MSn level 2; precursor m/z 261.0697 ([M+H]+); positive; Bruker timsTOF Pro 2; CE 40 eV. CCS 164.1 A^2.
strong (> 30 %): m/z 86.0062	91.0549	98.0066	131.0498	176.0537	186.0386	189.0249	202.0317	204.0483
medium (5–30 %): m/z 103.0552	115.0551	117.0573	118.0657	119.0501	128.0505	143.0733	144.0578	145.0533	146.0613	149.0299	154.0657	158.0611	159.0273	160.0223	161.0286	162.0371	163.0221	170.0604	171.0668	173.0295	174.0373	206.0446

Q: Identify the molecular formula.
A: C13H12N2O2S
Q: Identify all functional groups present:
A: amide; phenol; benzene ring; thiazole
Q: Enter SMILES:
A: CNC(=O)c1cnc(C=Cc2cccc(O)c2)s1
